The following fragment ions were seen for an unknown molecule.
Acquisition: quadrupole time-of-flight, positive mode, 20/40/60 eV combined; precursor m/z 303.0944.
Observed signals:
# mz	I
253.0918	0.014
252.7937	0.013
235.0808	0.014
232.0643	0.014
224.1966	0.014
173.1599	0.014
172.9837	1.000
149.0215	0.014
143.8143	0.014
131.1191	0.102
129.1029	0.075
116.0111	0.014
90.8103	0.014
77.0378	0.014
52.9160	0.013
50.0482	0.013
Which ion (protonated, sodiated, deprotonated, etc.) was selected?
[M+H]+
Formula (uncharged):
C11H18N4O2S2
Putative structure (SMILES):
C(=O)(CN(C)C(=O)CSc1nnc(C)s1)NCCC
What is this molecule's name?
2-{N-methyl-2-[(5-methyl-1,3,4-thiadiazol-2-yl)sulfanyl]acetamido}-N-propylacetamide
